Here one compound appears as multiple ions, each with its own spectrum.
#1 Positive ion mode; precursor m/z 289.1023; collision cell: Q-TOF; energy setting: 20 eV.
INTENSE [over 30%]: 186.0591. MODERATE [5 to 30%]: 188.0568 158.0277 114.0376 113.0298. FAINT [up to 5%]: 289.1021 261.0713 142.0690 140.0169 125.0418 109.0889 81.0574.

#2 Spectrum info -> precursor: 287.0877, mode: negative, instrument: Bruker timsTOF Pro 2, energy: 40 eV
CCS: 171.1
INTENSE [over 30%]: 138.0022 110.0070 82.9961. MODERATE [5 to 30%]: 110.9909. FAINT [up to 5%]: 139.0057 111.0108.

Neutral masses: 288.0950 from 289.1023 as [M+H]+, 288.0950 from 287.0877 as [M-H]-.
formula	C12H17FN2O3S
fragments	from the [M+H]+ precursor, 142.0690 C7H12NS+, 114.0376 C5H8NS+, 113.0298 C5H7NS+
smiles	CCOC(=O)c1sc(NC(=O)NCCCF)cc1C
name	ethyl 5-{[(3-fluoropropyl)carbamoyl]amino}-3-methylthiophene-2-carboxylate
